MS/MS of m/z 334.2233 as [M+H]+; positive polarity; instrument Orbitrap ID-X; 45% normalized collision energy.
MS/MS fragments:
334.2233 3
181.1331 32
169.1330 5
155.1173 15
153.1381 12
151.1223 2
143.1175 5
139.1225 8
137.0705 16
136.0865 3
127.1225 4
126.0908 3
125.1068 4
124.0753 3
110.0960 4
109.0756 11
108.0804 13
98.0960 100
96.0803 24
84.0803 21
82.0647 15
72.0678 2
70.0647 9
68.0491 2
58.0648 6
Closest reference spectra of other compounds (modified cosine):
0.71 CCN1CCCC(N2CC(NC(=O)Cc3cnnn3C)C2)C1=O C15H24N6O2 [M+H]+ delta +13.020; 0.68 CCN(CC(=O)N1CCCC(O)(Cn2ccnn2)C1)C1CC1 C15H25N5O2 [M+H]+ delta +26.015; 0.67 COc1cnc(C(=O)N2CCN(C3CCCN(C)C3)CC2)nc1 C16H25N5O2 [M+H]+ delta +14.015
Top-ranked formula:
C17H27N5O2
Annotate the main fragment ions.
181.1331 C10H17N2O+; 155.1173 C8H15N2O+; 137.0705 C7H9N2O+; 108.0804 C7H10N+; 98.0960 C6H12N+; 96.0803 C6H10N+; 84.0803 C5H10N+; 82.0647 C5H8N+
In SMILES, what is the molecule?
CCN1CCCC(N2CC(NC(=O)Cc3cc(C)nn3C)C2)C1=O
